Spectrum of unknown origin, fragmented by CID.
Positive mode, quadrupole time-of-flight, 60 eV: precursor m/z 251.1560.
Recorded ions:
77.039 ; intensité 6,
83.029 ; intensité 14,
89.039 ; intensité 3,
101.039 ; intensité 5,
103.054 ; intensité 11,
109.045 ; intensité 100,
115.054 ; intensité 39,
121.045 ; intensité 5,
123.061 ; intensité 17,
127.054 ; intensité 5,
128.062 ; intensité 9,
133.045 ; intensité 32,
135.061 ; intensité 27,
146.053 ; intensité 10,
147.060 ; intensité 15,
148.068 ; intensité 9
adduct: [M+H]+
precursor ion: C14H20FN2O+
fragments: 135.061 C9H8F+; 133.045 C9H6F+; 123.061 C8H8F+; 115.054 C9H7+; 109.045 C7H6F+
diagnostic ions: 109.045 = fluorobenzyl, 77.039 = phenyl
formula: C14H19FN2O
smiles: CC1CC(c2ccccc2F)N(C(=O)CCN)C1
